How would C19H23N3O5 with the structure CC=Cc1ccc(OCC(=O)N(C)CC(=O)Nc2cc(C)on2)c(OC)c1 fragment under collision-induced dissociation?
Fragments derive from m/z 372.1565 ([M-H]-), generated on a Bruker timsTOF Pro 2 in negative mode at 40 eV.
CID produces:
mass=97.0413;height=9 (C4H5N2O-)
mass=148.0530;height=100 (C7H6N3O-)
mass=163.0763;height=7 (C10H11O2-)
mass=168.0776;height=6 (C7H10N3O2-)
